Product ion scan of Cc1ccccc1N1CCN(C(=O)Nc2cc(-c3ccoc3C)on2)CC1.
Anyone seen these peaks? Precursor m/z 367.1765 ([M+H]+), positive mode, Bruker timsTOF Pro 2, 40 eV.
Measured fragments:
120.045 150 C7H6NO+
134.097 484 C9H12N+
135.056 248 C7H7N2O+
163.051 84 C8H7N2O2+
175.124 69 C11H15N2+
177.139 999 C11H17N2+
191.046 681 C9H7N2O3+
203.119 93 C12H15N2O+
